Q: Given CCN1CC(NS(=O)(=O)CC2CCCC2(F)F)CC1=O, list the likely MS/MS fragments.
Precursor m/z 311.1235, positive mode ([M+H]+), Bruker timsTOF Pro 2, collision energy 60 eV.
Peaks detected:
intense (over 30%): 77.0397	79.0554	84.0455	112.0766
moderate (5 to 30%): 84.0818	87.0926	99.0605	111.0917
Ion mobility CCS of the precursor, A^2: 165.1
